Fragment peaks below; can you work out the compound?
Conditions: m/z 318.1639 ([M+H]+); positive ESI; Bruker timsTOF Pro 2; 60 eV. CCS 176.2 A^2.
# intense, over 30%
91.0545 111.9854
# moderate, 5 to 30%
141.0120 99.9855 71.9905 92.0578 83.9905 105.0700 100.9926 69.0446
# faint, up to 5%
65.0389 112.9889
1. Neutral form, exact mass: 317.1562
2. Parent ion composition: C17H24N3OS+
3. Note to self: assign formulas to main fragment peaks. 141.0120 C5H5N2OS+; 111.9854 C4H2NOS+; 105.0700 C8H9+; 91.0545 C7H7+; 83.9905 C3H2NS+; 65.0389 C5H5+
4. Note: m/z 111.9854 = C4H2NOS+
5. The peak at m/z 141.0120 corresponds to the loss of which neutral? C12H19N
6. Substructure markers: 91.0545 = benzyl/tropylium
7. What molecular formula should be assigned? C17H23N3OS
8. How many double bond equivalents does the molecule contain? 8
9. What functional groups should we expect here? amide; primary amine; benzene ring; thiazole
10. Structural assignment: CCCC(CCc1ccccc1)NC(=O)c1csc(CN)n1
